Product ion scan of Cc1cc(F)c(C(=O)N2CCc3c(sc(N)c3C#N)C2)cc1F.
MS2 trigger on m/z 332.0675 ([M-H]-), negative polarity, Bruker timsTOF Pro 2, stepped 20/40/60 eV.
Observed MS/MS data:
tall (above 30% of base peak): 149.0180 [C7H5N2S-] 285.0505 [C15H10FN2OS-] 161.0181 [C8H5N2S-] | medium (5-30%): 258.0389 305.0575 [C15H11F2N2OS-] 115.0304 | short (below 5%): 332.0645 [C16H12F2N3OS-] 134.0057 [C7HFNO-]
Ion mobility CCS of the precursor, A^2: 175.6
